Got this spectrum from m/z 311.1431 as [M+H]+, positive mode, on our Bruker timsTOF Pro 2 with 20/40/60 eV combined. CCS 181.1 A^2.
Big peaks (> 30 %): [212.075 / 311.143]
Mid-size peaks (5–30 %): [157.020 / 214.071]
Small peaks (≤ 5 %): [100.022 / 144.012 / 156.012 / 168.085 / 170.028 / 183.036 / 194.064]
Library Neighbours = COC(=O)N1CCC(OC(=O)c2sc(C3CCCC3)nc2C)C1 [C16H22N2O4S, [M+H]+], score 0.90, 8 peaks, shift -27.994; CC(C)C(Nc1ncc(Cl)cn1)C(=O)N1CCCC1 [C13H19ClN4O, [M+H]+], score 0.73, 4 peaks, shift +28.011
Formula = C15H22N2O3S
Fragments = 212.075 C10H14NO2S+; 183.036 C8H9NO2S+; 170.028 C7H8NO2S+; 168.085 C9H14NS+; 157.020 C6H7NO2S+
Smiles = c1(C)nc(C2CCCC2)sc1C(=O)OCC(=O)NC(C)C
